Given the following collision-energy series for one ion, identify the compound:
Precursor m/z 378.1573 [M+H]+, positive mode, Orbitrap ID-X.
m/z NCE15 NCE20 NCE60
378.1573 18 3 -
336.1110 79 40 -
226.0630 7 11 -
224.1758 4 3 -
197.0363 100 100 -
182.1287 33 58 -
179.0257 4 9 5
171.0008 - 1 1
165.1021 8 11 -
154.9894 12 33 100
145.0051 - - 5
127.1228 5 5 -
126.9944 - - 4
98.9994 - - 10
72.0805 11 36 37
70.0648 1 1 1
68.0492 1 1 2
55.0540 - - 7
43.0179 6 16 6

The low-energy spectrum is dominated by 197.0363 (C10H10ClO2+), the high-energy spectrum by 154.9894 (C7H4ClO2+).
fragments: 336.1110 C16H19ClN3O3+; 226.0630 C11H13ClNO2+; 197.0363 C10H10ClO2+; 182.1287 C9H16N3O+; 165.1021 C9H13N2O+; 154.9894 C7H4ClO2+; 98.9994 C5H4Cl+; 72.0805 C4H10N+
formula: C19H24ClN3O3
smiles: C1CC1c1noc(C(NC(=O)c2cc(Cl)ccc2OC(C)C)C(C)C)n1
